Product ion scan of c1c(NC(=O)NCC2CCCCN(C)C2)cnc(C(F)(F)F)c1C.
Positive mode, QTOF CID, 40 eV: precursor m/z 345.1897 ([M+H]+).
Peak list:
95.0860 22 C7H11+
126.1282 396 C8H16N+
143.1549 62 C8H19N2+
157.0577 48 C7H7F2N2+
169.1343 151 C9H17N2O+
177.0640 117 C7H8F3N2+
183.0371 298 C8H5F2N2O+
203.0434 999 C8H6F3N2O+
